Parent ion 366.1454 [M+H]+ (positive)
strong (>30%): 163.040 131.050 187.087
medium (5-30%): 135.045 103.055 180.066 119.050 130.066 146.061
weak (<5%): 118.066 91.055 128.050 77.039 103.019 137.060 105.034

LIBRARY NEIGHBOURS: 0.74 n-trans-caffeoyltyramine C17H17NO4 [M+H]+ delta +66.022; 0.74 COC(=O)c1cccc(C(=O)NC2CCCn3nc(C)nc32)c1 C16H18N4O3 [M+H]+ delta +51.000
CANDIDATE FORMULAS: C20H19N3O4 (+1.6 ppm), C15H25FNO6P (-6.1 ppm), C9H25Cl2N7O4 (+9.9 ppm); 89 CHNOPSFCl formulas within 10 ppm
FORMULA: C20H19N3O4
DIAGNOSTIC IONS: 91.055 = benzyl/tropylium
GROUPS: ester, amide, methoxy, benzene ring
SMILES: COC(=O)c1cccc(C(=O)NC(Cc2nc(C)no2)c2ccccc2)c1
INSTRUMENT: Bruker timsTOF Pro 2
COLLISION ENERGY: 40 eV
CCS: 190.8
